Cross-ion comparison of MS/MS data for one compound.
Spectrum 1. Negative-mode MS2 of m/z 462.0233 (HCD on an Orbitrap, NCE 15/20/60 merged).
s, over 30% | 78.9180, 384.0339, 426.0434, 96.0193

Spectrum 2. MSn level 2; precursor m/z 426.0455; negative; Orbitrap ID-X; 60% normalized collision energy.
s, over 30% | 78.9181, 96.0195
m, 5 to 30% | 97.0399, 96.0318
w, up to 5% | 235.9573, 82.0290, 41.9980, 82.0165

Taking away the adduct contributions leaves 427.0539 from 462.0233 as [M+Cl]-; 427.0528 from 426.0455 as [M-H]-.
formula: C20H18BrN3O3
fragments: from the [M-H]- precursor, 41.9980 CNO-
smiles: Cc1cc(NC(=O)C(Cc2ccccc2)NC(=O)c2cccc(Br)c2)no1
